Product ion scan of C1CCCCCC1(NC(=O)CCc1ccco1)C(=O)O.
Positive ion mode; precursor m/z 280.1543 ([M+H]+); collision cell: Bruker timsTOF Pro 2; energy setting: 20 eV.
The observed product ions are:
Ion m/z	Abundance	Ion
81.0331	13	C5H5O+
112.1124	100	C7H14N+
158.1178	77	C8H16NO2+
234.1493	31	C14H20NO2+
280.1529	4	C15H22NO4+
